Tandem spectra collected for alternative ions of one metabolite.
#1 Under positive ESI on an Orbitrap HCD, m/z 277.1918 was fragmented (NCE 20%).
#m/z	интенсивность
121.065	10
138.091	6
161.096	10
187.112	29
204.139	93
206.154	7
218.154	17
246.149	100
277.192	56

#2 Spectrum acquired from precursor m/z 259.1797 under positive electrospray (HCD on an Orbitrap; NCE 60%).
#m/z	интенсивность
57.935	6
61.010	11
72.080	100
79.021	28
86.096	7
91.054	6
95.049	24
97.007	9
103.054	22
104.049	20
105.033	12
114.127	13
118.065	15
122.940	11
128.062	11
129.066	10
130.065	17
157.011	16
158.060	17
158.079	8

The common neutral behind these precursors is 276.1845 from 277.1918 as [M+H]+, 276.1830 from 259.1797 as [M+H-H2O]+.
Question: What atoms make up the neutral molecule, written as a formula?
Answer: C16H24N2O2
Question: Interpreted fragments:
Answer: from the [M+H-H2O]+ precursor, 130.065 C9H8N+; 104.049 C7H6N+; 103.054 C8H7+; 95.049 C6H7O+; 72.080 C4H10N+
Question: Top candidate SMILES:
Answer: COc1ccc(C2C(CNC(C)=O)CCCN2C)cc1
